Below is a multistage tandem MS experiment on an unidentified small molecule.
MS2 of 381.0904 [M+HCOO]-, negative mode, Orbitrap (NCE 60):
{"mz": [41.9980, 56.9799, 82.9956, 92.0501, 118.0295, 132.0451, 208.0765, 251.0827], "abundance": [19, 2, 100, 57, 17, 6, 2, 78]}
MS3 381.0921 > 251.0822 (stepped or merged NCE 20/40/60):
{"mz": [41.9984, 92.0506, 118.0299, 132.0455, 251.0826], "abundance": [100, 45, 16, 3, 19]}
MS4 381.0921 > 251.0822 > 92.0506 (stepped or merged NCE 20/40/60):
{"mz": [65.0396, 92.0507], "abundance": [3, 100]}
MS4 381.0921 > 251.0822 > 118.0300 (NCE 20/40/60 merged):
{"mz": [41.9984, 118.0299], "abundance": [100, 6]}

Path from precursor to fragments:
C20H17N2O4S- -(C5H6O2S)-> C15H11N2O2- -(C9H5NO2)-> C6H6N-
C20H17N2O4S- -(C5H6O2S)-> C15H11N2O2- -(C8H7NO)-> C7H4NO-
1. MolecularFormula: C19H16N2O2S
2. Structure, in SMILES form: Cc1cccc(NC(=O)c2cccc(NC(=O)c3cccs3)c2)c1
